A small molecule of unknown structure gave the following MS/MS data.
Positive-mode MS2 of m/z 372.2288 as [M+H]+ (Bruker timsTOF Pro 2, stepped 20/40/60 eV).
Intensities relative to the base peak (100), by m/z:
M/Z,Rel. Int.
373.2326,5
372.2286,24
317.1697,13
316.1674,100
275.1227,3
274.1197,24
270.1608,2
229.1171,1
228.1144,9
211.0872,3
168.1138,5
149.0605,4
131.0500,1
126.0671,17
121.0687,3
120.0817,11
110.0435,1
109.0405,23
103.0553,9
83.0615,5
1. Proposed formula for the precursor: C21H30N3O3+
2. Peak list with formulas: 316.1674 C17H22N3O3+, 274.1197 C14H16N3O3+, 228.1144 C13H14N3O+, 168.1138 C8H14N3O+, 126.0671 C5H8N3O+, 120.0817 C8H10N+, 109.0405 C5H5N2O+, 103.0553 C8H7+
3. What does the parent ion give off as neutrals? C4H8 (butene) to 316.1674
4. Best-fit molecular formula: C21H29N3O3
5. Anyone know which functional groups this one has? ester; amide; benzene ring; pyrazole
6. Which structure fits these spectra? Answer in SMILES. CC(C)(C)OC(=O)C(C)(NC(=O)c1cn(C(C)C)nc1C)c1ccccc1
